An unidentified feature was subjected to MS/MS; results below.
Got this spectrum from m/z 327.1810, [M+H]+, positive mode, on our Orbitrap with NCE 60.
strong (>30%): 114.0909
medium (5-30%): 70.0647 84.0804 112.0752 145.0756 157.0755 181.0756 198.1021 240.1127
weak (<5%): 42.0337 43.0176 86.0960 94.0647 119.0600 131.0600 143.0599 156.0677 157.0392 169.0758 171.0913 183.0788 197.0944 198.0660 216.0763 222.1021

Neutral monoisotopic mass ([M+H]+): 327.1810 - 1.0073 = 326.1737 Da
17 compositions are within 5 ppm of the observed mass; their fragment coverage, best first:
C18H22N4O2 -1.7 ppm, 100%
C11H19FN10O +3.0 ppm, 97%
C9H24FN8O2P -2.0 ppm, 91%
C10H26N6O4S +0.3 ppm, 66%
C13H22F4N4O +2.3 ppm, 65%
The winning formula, C18H22N4O2, shows a -1.7 ppm deviation and RDBE 10.
Proposed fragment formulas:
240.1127 C14H14N3O+, loss of morpholine (C4H9NO)
198.1021 C12H12N3+, loss of C6H11NO2
114.0909 C6H12NO+, loss of C12H11N3O
84.0804 C5H10N+, loss of C13H13N3O2
70.0647 C4H8N+, loss of C14H15N3O2
Bond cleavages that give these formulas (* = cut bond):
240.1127 *CCn1c2ccccc2n2nc(C)c(C(C)=O)c12
198.1021 *CCn1c2ccccc2n2nc(C)c(*)c12
114.0909 *CCN1CCOCC1
With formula C18H22N4O2, the structure that explains the spectrum is CC(=O)c1c(C)nn2c3ccccc3n(CCN3CCOCC3)c12.
